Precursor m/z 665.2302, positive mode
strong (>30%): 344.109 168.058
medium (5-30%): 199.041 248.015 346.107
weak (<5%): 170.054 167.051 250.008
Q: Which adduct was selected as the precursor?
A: [2M+Na]+
Q: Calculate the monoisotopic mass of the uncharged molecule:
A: 321.1199
Q: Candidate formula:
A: C17H20FNO2S
Q: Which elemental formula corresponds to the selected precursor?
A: C34H40F2N2NaO4S2+
Q: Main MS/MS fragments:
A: 344.109 C17H20FNNaO2S+
Q: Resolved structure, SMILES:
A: O=S(Cc1coc(-c2ccc(F)cc2)n1)CC1CCCCC1
Q: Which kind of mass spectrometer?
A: Bruker timsTOF Pro 2
Q: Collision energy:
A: 60 eV
Q: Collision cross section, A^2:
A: 252.2
